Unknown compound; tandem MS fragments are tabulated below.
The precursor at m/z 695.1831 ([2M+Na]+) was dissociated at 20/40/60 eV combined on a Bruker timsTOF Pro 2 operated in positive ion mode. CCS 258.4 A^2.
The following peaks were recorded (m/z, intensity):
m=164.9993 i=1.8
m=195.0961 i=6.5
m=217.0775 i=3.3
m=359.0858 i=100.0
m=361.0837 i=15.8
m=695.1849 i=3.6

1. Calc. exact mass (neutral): 336.0966
2. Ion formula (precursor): C32H40N4NaO4S4+
3. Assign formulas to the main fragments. 359.0858 C16H20N2NaO2S2+, 217.0775 C10H14N2NaS+, 195.0961 C10H15N2S+
4. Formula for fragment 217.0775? C10H14N2NaS+
5. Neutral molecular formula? C16H20N2O2S2
6. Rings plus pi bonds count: 8
7. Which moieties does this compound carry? sulfone; benzene ring; thiazole
8. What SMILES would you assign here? O=S(=O)(Cc1csc(NC2CCCCC2)n1)c1ccccc1
